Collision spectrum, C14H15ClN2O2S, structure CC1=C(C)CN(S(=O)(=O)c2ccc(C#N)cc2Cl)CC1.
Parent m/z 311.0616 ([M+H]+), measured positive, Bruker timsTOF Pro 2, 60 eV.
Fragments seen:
<pre>
96.081  5
99.011  8
100.019  100
108.984  5
123.996  5
135.996  76
154.006  3
164.002  43
</pre>
Collision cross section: 167.3
